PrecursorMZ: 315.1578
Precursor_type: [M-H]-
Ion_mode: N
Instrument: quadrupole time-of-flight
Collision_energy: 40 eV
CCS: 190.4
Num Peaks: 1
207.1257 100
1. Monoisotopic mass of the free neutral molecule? 316.1648
2. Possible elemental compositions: C15H20N6O2 (+1.0 ppm), C12H21FN6O3 (-2.7 ppm), C14H25ClN4O2 (-4.8 ppm), C17H26F2OS (-6.9 ppm), C16H29O2PS (+7.9 ppm); 31 CHNOPSFCl formulas within 10 ppm
3. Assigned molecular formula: C15H20N6O2
4. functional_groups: amide; pyrrolidine; pyrazole; pyrimidine
5. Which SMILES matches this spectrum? CN(C)c1nc(O)cc(C2CCN(C(=O)Cn3cccn3)C2)n1
